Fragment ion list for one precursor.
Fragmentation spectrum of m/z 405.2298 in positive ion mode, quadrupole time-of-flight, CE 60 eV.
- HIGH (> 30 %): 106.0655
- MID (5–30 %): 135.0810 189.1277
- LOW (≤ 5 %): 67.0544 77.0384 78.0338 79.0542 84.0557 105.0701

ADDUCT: [M+H]+
FORMULA: C24H28N4O2
SMILES: COc1cc(C2(C(=O)Nc3ccn(CCc4ccncc4)n3)CCCC2)ccc1C
NAME: 1-(3-methoxy-4-methylphenyl)-N-{1-[2-(pyridin-4-yl)ethyl]-1H-pyrazol-3-yl}cyclopentane-1-carboxamide
